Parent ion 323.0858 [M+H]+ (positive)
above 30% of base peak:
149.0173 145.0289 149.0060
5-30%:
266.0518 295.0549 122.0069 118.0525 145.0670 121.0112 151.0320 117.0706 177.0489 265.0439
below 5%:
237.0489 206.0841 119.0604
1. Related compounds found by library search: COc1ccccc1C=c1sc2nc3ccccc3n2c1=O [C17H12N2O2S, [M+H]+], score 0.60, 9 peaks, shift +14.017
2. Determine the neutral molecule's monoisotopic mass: 322.0776
3. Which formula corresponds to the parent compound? C18H14N2O2S
4. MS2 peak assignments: 295.0549 C16H11N2O2S+; 266.0518 C15H10N2OS+; 265.0439 C15H9N2OS+
5. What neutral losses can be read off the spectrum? C2H4 (ethylene) to 295.0549
6. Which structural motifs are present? benzene ring; imidazole; thiazole
7. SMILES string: CCOc1ccccc1C=c1sc2nc3ccccc3n2c1=O
8. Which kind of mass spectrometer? Bruker timsTOF Pro 2
9. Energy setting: 40 eV
10. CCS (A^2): 174.1
